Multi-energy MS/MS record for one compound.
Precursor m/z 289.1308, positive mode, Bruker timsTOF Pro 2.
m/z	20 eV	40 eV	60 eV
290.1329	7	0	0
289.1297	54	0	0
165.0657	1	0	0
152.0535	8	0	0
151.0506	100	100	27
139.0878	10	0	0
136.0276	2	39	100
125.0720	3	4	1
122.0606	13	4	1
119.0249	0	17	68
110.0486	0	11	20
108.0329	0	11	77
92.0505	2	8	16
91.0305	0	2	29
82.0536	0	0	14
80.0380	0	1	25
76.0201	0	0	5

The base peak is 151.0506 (C7H7N2O2+) when the collision energy is low and 136.0276 (C6H4N2O2+) when it is high.
What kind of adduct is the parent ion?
[M+H]+
Can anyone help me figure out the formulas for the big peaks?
151.0506 C7H7N2O2+, 139.0878 C7H11N2O+, 136.0276 C6H4N2O2+, 122.0606 C7H8NO+, 119.0249 C6H3N2O+, 110.0486 C5H6N2O+, 108.0329 C5H4N2O+, 92.0505 C6H6N+
Formula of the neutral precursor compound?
C14H16N4O3
Annotation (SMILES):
COc1ccc(NC(=O)NCc2cccnc2OC)cn1
